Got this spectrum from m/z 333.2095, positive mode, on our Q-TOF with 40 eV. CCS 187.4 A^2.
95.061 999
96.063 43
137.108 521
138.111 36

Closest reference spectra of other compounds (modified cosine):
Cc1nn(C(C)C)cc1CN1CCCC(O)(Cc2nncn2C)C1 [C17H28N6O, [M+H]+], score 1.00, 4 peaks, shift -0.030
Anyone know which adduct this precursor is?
[M+H]+
Neutral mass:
332.2012
Which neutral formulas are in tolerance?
C16H30FN2O2P (-2.0 ppm), C17H30ClFN2O (-2.5 ppm), C18H25FN4O (+3.0 ppm); 21 CHNOPSFCl formulas within 10 ppm
Deduce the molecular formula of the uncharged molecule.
C18H25FN4O
Detected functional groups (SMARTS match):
tertiary amine; pyridine; piperidine; pyrazole; aryl fluoride
Which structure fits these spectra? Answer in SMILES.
Cc1nn(C(C)C)cc1CN1CCC(Oc2ncccc2F)CC1
Exam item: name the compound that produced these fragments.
3-fluoro-2-[(1-{[3-methyl-1-(propan-2-yl)-1H-pyrazol-4-yl]methyl}piperidin-4-yl)oxy]pyridine
